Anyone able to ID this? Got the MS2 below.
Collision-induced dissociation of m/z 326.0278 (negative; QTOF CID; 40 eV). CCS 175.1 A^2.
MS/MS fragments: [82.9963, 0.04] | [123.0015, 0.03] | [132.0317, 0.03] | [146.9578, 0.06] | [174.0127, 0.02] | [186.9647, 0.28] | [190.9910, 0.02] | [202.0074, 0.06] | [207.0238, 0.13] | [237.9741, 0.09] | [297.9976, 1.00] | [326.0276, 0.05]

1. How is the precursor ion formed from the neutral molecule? [M-H]-
2. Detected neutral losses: C2H4 (ethylene) to 297.9976; C4H8O2 (C4H8O2) to 237.9741
3. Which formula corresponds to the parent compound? C12H13N3O4S2
4. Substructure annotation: ester, methoxy, aniline nitrogen, sulfonamide, thiophene, imidazole
5. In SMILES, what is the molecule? COC(=O)c1c(NS(=O)(=O)c2cccs2)nc2n1CCC2
